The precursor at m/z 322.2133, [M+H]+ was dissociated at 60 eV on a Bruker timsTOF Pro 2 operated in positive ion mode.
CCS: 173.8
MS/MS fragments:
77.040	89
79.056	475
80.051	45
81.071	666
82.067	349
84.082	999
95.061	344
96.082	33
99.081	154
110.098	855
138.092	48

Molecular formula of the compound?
C17H27N3O3
Best-matching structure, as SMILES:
CC(OCC1CCCCO1)C(=O)N1CCCC(n2cccn2)C1
